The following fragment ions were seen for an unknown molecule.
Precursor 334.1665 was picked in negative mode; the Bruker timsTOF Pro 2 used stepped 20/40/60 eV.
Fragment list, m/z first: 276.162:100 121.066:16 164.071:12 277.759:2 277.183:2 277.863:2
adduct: [M-H]-
neutral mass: 335.1733
formula: C18H25NO5
groups: carboxylic acid; amide; benzene ring
smiles: CCC1(NC(=O)c2cc(C)c(OCC(=O)O)c(C)c2)CCOCC1
